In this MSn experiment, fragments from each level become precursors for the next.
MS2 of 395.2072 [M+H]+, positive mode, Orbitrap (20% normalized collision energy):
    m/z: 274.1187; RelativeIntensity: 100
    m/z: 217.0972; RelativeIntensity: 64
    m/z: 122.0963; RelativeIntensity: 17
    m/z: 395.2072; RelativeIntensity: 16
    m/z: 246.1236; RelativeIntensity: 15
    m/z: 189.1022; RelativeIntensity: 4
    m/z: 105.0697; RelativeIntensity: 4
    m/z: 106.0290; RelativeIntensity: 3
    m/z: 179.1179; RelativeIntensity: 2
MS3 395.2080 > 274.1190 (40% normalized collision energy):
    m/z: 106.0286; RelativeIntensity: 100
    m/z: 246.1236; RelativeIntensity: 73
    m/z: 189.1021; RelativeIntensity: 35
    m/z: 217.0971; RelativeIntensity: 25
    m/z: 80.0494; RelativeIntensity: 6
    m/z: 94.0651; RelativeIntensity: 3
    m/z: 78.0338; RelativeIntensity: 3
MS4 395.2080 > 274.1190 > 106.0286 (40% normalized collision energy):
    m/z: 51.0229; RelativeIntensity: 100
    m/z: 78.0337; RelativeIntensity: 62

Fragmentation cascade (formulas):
C22H27N4O3+ -(C8H11N)-> C14H16N3O3+ -(C8H12N2O2)-> C6H4NO+
{"formula": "C22H26N4O3", "smiles": "C(=O)(c1ccncc1)N1CCCC(C(=O)NCC(=O)NCCc2ccccc2)C1", "name": "N-(2-phenylethyl)-2-{[1-(pyridine-4-carbonyl)piperidin-3-yl]formamido}acetamide"}
